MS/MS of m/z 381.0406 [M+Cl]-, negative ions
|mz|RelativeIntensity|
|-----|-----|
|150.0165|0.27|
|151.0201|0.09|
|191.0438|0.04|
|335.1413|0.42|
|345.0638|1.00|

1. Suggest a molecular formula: C13H13F3N4O2S
2. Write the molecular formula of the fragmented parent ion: C13H13ClF3N4O2S-
3. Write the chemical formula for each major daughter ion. 345.0638 C13H12F3N4O2S-, 191.0438 C7H6F3N2O-
4. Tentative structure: O=C(Cn1nc(C(F)(F)F)c2c1CCOC2)NCc1nccs1
5. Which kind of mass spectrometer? Orbitrap ID-X
6. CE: 20% (normalized)
